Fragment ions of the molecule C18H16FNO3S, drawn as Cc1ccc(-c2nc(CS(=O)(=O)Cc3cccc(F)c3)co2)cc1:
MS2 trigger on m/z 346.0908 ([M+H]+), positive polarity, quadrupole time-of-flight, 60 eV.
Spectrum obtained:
117.0704:100 / 115.0549:85 / 118.0660:69 / 91.0547:50 "C7H7+" / 109.0453:30 "C7H6F+" / 144.0813:26 "C10H10N+" / 83.0293:7 / 130.0654:5 "C9H8N+" / 173.0844:5 / 143.0734:4 "C10H9N+"
